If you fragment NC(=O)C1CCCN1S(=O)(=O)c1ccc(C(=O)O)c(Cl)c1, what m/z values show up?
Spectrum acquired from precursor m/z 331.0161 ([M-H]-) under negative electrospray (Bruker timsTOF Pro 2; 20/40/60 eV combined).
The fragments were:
223.0647 : 100.0
126.0115 : 34.9
174.9625 : 17.9 "C6H4ClO2S-"
111.0009 : 8.2 "C6H4Cl-"
195.0331 : 2.2
